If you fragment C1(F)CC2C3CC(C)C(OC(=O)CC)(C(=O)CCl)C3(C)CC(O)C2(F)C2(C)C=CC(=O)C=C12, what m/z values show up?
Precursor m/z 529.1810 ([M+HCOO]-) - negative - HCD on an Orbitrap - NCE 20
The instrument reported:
m/z (Th)	rel. int.	Annotation
44.9976	100	CHO2-
409.1367	3
427.1912	15	C25H28FO5-
447.1971	80	C25H29F2O5-
463.1677	11	C25H29ClFO5-
483.1737	16	C25H30ClF2O5-
529.1790	8
